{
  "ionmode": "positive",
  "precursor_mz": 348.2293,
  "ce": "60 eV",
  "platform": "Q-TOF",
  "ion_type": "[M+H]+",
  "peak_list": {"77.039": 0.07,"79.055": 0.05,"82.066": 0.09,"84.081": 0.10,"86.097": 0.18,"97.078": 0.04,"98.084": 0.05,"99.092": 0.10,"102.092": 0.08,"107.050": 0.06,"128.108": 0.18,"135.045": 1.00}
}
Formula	C19H29N3O3
Groups	carboxylic acid; tertiary amine; benzene ring; piperazine; morpholine
Smiles	CCN1CCOC(CN2CCN(Cc3cccc(C(=O)O)c3)CC2)C1
